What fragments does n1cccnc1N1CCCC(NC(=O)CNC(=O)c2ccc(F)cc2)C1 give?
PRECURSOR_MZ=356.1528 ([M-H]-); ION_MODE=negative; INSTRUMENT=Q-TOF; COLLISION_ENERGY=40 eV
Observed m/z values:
94.0420; 44 | 95.0311; 100 | 108.0567; 2 | 114.0359; 4 |
134.0412; 48 | 136.0872; 4 | 138.0358; 11 | 150.0348; 4 |
150.0372; 6 | 152.0513; 41 | 176.0399; 2 | 176.0508; 3 |
177.1168; 9 | 178.0310; 54 | 195.0590; 13 | 232.1194; 20 |
260.1131; 25 | 260.1197; 15 | 356.1515; 11
